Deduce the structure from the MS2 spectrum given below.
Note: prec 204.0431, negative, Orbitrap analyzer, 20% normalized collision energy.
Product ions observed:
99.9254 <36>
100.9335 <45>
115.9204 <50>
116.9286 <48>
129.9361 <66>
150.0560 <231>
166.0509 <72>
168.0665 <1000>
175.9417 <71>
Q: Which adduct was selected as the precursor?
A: [M+Cl]-
Q: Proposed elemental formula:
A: C8H11NO3
Q: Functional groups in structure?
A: alcohol; pyridine
Q: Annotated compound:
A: pyridoxine
Q: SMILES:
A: Cc1ncc(CO)c(CO)c1O
